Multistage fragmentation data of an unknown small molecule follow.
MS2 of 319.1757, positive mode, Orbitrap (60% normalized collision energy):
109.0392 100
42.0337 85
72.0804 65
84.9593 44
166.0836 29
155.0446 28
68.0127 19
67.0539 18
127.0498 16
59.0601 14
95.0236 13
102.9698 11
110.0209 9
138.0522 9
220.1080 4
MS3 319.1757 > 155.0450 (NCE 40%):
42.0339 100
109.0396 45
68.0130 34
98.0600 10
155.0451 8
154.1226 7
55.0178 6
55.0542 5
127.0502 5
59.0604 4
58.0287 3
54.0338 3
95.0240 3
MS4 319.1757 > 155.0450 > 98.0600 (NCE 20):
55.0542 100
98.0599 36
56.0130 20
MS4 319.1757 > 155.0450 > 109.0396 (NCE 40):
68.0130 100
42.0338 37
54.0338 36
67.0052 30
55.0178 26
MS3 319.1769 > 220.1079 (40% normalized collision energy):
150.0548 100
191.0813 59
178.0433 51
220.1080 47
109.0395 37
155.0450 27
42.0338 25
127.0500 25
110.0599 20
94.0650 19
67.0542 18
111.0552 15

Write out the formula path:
C16H23N4O3+ -(C5H9NO)-> C11H14N3O2+
1. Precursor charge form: [M+H]+
2. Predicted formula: C16H22N4O3
3. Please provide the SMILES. COc1cc(C(=O)N2CCCC(C(=O)N3CCCC3)C2)ncn1
